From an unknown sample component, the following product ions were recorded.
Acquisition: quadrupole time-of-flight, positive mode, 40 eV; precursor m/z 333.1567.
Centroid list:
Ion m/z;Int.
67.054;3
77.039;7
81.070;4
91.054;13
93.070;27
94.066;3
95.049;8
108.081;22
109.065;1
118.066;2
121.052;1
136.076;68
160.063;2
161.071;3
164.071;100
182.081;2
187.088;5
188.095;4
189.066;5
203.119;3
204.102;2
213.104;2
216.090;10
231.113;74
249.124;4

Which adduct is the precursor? [M+H]+. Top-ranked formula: C16H20N4O4. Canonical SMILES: Cc1noc(C2CC(O)CN2C(=O)c2cc(O)nc(C(C)C)c2)n1.
